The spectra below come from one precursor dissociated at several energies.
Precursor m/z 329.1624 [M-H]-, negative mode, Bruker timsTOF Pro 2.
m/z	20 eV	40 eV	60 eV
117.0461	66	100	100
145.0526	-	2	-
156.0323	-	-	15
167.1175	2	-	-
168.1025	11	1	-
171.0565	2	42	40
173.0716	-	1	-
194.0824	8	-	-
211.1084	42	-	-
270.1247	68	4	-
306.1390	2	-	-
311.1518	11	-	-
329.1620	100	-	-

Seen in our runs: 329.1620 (C17H21N4O3-) tops the low-energy scan, 117.0461 (C7H5N2-) tops the high-energy scan.
Fragments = 311.1518 C17H19N4O2-, 270.1247 C15H16N3O2-, 211.1084 C10H15N2O3-, 171.0565 C10H7N2O-, 168.1025 C9H14NO2-, 156.0323 C9H4N2O-, 117.0461 C7H5N2-
Formula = C17H22N4O3
Smiles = CC(C(=O)Nc1ccccc1C#N)N1CCCC(O)(CC(N)=O)C1
Name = 2-[3-(carbamoylmethyl)-3-hydroxypiperidin-1-yl]-N-(2-cyanophenyl)propanamide
